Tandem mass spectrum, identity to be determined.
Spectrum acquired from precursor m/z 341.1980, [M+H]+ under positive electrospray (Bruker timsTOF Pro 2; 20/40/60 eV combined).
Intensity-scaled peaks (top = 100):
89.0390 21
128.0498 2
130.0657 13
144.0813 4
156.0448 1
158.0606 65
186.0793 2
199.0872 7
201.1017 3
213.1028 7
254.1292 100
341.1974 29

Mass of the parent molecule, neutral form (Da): 340.1899
Any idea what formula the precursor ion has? C19H25N4O2+
MS2 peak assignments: 254.1292 C15H16N3O+, 213.1028 C13H13N2O+, 201.1017 C12H13N2O+, 199.0872 C12H11N2O+, 158.0606 C10H8NO+, 130.0657 C9H8N+
Which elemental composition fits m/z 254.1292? C15H16N3O+
Detected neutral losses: C4H9NO (morpholine) to 254.1292
Formula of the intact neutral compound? C19H24N4O2
Determine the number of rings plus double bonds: 10
Substructures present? amide, tertiary amine, nitrile, benzene ring, indole, morpholine
Translate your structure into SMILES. C(C#N)CN(CCN1CCOCC1)C(=O)c1cc2ccccc2n1C
